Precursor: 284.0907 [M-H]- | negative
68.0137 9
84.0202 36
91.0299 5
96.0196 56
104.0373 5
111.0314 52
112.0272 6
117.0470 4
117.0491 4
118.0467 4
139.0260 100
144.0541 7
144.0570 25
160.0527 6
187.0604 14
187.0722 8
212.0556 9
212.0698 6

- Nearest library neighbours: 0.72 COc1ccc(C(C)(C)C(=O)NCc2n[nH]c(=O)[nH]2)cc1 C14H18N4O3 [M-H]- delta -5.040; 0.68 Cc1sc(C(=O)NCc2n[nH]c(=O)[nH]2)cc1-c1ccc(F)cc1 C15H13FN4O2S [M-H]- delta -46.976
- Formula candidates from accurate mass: C12H11N7O2 (+1.9 ppm), C7H11F4N7O (+6.5 ppm), C13H20NO2PS (+9.6 ppm); 33 CHNOPSFCl formulas within 10 ppm
- Assigned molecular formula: C12H11N7O2
- Give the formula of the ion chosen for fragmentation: C12H10N7O2-
- Determine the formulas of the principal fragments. 144.0570 C8H6N3-, 139.0260 C4H3N4O2-, 117.0470 C7H5N2-, 111.0314 C3H3N4O-, 104.0373 C6H4N2-, 96.0196 C3H2N3O-, 91.0299 C5H3N2-, 84.0202 C2H2N3O-
- Enter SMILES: O=C(NCc1n[nH]c(=O)[nH]1)c1cccc(-n2cccn2)n1
- Instrument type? Bruker timsTOF Pro 2
- Energy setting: 40 eV
- CCS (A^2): 166.6
